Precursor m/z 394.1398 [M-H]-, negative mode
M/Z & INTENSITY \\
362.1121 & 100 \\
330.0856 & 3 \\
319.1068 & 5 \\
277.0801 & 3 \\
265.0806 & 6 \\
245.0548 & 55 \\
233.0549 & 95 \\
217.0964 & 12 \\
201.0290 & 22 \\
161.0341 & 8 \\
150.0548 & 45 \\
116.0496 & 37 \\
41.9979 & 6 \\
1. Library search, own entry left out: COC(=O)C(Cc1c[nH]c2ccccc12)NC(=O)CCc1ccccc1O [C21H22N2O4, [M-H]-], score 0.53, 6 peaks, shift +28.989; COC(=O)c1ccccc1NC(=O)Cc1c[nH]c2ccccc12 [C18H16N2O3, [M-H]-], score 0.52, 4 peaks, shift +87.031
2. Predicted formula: C21H21N3O5
3. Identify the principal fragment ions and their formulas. 362.1121 C20H16N3O4-; 245.0548 C12H9N2O4-; 233.0549 C11H9N2O4-
4. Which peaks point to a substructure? 41.9979 = cyanate
5. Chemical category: Organic acids and derivatives / Carboxylic acids and derivatives
6. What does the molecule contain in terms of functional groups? ester; methoxy; urea; benzene ring; indole
7. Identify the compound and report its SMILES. COC(=O)c1ccccc1NC(=O)NC(Cc1c[nH]c2ccccc12)C(=O)OC
8. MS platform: Orbitrap ID-X
9. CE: NCE 15
